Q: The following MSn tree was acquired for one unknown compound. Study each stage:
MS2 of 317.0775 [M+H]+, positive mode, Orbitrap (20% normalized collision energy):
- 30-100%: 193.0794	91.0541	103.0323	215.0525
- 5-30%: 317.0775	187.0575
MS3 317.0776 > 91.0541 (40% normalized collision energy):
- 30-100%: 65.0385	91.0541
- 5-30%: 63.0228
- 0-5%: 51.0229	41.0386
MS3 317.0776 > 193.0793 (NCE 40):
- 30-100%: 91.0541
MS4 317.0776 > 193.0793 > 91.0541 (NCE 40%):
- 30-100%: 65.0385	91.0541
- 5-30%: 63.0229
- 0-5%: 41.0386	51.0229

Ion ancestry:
C16H17N2OS2+ -(C9H10N2OS2)-> C7H7+
C16H17N2OS2+ -(C6H4OS)-> C10H13N2S+ -(C3H6N2S)-> C7H7+
formula	C16H16N2OS2
smiles	c1cccc(CSC2=NCCN2C(=O)Cc2cccs2)c1
